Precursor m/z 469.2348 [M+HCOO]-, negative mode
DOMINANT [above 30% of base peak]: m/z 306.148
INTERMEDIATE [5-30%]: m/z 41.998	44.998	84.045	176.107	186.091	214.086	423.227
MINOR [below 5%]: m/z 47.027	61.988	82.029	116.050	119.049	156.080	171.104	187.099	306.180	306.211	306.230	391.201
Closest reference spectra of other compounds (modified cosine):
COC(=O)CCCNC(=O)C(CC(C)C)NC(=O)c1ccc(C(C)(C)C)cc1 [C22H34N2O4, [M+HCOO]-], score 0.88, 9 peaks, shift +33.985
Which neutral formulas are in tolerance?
C25H32N2O4 (+0.9 ppm), C20H35F3N2O2S (-1.3 ppm), C23H37FN2S2 (-3.8 ppm), C20H41ClN2OS2 (+4.0 ppm); 39 CHNOPSFCl formulas within 5 ppm
Give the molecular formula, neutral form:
C25H32N2O4
What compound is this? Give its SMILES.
COC(=O)CCCNC(=O)C(Cc1ccccc1)NC(=O)c1ccc(C(C)(C)C)cc1
Instrument:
Orbitrap ID-X
CE:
stepped or merged NCE 15/20/60
